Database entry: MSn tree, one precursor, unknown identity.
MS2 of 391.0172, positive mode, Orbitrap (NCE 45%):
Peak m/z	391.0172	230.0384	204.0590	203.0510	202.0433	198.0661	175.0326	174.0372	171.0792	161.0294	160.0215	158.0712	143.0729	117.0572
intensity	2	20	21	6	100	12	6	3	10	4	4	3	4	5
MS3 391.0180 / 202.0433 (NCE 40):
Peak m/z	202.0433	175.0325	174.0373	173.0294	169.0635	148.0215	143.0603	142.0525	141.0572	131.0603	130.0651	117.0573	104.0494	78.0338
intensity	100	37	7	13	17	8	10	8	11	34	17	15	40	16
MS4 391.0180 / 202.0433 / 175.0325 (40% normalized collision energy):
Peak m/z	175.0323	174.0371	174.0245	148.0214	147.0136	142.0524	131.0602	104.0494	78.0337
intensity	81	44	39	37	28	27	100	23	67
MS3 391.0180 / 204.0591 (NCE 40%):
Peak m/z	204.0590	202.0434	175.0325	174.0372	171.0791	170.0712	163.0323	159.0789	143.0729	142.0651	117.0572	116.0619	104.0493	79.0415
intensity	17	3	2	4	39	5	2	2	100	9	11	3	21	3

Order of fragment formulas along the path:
C17H13Cl2N4OS+, minus C7H5Cl2NO gives C10H8N3S+, minus CHN gives C9H7N2S+
C17H13Cl2N4OS+, minus C7H3Cl2NO gives C10H10N3S+
Note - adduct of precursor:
[M+H]+
What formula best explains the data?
C17H12Cl2N4OS
Tentative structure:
O=C(CSc1ccc(-c2cccnc2)nn1)Nc1cc(Cl)ccc1Cl
